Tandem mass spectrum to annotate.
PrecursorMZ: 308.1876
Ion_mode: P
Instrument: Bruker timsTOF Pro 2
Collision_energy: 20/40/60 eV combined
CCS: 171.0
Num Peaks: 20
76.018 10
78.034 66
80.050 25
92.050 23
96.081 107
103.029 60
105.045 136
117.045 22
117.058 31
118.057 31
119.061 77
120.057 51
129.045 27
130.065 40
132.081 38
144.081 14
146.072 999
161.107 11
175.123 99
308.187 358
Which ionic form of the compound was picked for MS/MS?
[M+H]+
Neutral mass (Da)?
307.1797
Assign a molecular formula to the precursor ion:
C18H22N5+
Base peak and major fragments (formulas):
146.072 C8H8N3+; 105.045 C6H5N2+; 96.081 C6H10N+
Any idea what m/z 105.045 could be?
C6H5N2+
Which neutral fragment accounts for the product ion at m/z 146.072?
C10H14N2
Molecular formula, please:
C18H21N5
How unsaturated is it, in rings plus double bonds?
11
What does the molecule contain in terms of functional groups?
tertiary amine, aniline nitrogen, nitrile, pyridine, pyrrolidine
SMILES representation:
C1CC(CN(C)c2ncccc2C#N)C(c2cccnc2)N1C
